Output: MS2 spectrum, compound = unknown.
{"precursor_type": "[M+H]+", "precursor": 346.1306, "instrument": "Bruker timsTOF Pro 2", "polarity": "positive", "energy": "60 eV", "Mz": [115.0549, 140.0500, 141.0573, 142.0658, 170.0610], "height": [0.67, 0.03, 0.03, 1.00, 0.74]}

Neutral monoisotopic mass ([M+H]+): 346.1306 - 1.0073 = 345.1233 Da
formula_candidates=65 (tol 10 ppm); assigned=C19H15N5O2; error=+2.2 ppm; rdbe=15
Taking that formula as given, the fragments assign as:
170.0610 C11H8NO+, loss of C8H8N4O
142.0658 C10H8N+, loss of C9H8N4O2
141.0573 C10H7N+, loss of C9H9N4O2
140.0500 C10H6N+, loss of C9H10N4O2
Substructure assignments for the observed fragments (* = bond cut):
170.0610 *C(=O)c1ccc2nc(C)ccc2c1
142.0658 *c1ccc2nc(C)ccc2c1
141.0573 *c1ccc2nc(C)ccc2c1
140.0500 *c1ccc2nc(C)ccc2c1
With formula C19H15N5O2, the structure that explains the spectrum is Cc1ccc2cc(C(=O)Nc3ccc4[nH]nc(C(N)=O)c4c3)ccc2n1.
